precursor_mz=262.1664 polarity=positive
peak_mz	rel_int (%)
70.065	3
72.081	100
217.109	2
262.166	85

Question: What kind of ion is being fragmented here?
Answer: [M+H]+
Question: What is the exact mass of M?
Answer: 261.1590
Question: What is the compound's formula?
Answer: C13H19N5O
Question: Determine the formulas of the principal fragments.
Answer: 72.081 C4H10N+; 70.065 C4H8N+
Question: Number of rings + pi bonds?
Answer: 7
Question: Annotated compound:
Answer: N-{1-[2-(dimethylamino)ethyl]-1H-pyrazol-4-yl}-1-methyl-1H-pyrrole-2-carboxamide
Question: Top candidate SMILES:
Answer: CN(C)CCn1cc(NC(=O)c2cccn2C)cn1
Question: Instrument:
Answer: Bruker timsTOF Pro 2
Question: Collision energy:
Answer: 20 eV
Question: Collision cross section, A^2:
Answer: 170.1
